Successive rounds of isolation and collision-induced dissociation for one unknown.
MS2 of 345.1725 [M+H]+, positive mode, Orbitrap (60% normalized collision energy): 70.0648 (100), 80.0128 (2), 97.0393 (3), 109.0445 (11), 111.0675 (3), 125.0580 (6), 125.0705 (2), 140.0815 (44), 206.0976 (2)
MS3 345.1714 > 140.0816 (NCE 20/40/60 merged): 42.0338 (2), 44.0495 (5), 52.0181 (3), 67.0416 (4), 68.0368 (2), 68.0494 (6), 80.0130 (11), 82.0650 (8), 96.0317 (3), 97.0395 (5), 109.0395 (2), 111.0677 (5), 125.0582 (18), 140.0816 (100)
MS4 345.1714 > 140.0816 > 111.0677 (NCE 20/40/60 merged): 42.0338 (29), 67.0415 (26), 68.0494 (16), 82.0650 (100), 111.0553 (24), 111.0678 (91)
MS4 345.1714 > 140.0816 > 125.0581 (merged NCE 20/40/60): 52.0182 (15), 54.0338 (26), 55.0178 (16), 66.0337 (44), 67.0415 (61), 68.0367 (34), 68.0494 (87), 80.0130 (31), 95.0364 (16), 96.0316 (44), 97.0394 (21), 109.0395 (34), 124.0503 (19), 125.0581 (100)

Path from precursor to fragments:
C18H22FN4O2+ -(C12H12FNO)-> C6H10N3O+ -(HN2)-> C6H9NO+
C18H22FN4O2+ -(C12H12FNO)-> C6H10N3O+ -(CH3)-> C5H7N3O+
formula: C18H21FN4O2
smiles: c1cc(F)ccc1CC(=O)N1CCC(Oc2ccc(N(C)C)nn2)C1
